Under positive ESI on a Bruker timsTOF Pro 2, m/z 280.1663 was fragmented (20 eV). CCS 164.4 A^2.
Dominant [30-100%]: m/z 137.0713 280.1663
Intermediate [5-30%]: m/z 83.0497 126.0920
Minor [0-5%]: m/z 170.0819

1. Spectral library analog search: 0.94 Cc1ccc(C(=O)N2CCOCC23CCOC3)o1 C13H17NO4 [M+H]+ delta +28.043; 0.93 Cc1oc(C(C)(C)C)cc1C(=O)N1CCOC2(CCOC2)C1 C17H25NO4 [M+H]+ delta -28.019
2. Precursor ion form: [M+H]+
3. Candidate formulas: C14H21N3O3 (+2.6 ppm), C12H26NO4P (-3.3 ppm), C12H18FN7 (-6.3 ppm), C8H22N7O2P (+6.3 ppm), C11H25N3O3S (-9.5 ppm); 11 CHNOPSFCl formulas within 10 ppm
4. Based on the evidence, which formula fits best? C14H21N3O3
5. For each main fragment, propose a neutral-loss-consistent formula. 137.0713 C7H9N2O+, 126.0920 C7H12NO+, 83.0497 C5H7O+
6. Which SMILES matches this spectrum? CCc1nn(C)cc1C(=O)N1CCOC2(CCOC2)C1
